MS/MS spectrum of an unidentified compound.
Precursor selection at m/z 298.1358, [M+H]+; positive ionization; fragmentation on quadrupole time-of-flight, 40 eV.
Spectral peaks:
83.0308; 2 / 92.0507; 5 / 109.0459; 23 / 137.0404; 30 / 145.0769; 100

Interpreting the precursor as [M+H]+ gives M = 298.1358 - 1.0073, i.e. 297.1285 Da.
25 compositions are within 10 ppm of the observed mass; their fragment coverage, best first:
C14H17F2N3O2 -1.2 ppm, 100%
C17H16FN3O +2.6 ppm, 100%
C7H17F2N9S -3.5 ppm, 100%
C7H14F3N9O +4.0 ppm, 100%
The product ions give C17H16FN3O and C14H17F2N3O2 the same support; formula: C17H16FN3O (+2.6 ppm, RDBE 11).
Top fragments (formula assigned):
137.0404 C8H6FO+, loss of C9H11N3
109.0459 C7H6F+, loss of C10H11N3O; fluorobenzyl
All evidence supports C17H16FN3O with the connectivity Cc1ccc(F)cc1C(=O)NCCc1nc2ccccc2[nH]1.
